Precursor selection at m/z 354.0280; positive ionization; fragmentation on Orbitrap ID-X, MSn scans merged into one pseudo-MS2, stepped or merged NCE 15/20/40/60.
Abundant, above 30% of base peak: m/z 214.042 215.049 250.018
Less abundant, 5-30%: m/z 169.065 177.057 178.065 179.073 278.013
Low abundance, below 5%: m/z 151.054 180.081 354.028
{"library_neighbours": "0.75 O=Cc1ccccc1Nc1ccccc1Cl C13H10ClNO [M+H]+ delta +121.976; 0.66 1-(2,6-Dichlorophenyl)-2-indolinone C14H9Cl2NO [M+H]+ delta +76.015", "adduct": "[M+H]+", "neutral_mass": "353.0222", "candidate_formulas": "C14H11NO8S (+0.5 ppm), C12H11ClF3N3O2S (-1.5 ppm), C15H13ClNO5P (-3.6 ppm), C16H13Cl2NO4 (-4.1 ppm), C8H14Cl2FN3O7 (+4.1 ppm); 62 CHNOPSFCl formulas within 5 ppm", "formula": "C16H13Cl2NO4", "fragments": "278.013 C14H10Cl2NO+, 250.018 C13H10Cl2N+, 214.042 C13H9ClN+, 179.073 C13H9N+, 178.065 C13H8N+", "class": "Benzene and substituted derivatives / Halobenzenes", "smiles": "O=C(O)COC(=O)Cc1ccccc1Nc1c(Cl)cccc1Cl", "name": "Aceclofenac"}
